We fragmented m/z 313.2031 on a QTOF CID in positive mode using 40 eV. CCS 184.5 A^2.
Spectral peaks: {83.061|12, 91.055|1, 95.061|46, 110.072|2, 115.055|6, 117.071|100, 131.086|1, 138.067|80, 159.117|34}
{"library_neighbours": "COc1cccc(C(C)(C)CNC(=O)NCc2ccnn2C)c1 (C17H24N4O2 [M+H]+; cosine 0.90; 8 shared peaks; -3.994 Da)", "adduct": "[M+H]+", "formula": "C18H24N4O", "smiles": "c1(C(C)C)ccc2c(c1)C(NC(=O)NCc1ccnn1C)CC2"}
